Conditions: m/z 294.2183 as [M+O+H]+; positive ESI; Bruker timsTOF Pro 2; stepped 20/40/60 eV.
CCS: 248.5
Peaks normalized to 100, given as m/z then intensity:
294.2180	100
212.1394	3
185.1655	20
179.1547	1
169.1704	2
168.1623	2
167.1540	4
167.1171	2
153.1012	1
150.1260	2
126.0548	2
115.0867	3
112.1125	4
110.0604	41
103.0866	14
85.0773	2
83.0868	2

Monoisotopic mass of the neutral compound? 277.2154. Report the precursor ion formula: C16H28N3O2+. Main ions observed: 167.1540 C10H19N2+; 112.1125 C7H14N+; 110.0604 C6H8NO+. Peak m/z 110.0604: C6H8NO+. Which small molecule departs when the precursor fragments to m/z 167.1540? C6H9NO2. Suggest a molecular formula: C16H27N3O. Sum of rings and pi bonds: 5. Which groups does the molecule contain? secondary amine; tertiary amine; pyrrolidine. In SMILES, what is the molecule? Cc1nc(C)c(CNC2CCN(C3CCCCC3)C2)o1.
